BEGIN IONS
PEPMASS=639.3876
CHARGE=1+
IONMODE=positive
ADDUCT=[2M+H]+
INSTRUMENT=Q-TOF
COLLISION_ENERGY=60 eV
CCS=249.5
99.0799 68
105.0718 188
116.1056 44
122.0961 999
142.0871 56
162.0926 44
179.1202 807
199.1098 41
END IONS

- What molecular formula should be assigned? C17H25N3O3
- Annotated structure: CC(NC(=O)NCC(=O)NCCc1ccccc1)C1CCCO1
